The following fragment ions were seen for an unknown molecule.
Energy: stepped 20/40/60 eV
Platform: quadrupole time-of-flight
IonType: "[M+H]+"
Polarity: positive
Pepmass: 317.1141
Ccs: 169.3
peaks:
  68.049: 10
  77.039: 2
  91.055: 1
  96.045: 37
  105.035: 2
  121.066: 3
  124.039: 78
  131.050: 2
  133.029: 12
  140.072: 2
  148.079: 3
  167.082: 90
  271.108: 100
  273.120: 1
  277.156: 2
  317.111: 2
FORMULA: C16H16N2O5
SMILES: Cc1noc(C(=O)N2CCOc3ccccc3C2C(=O)O)c1C
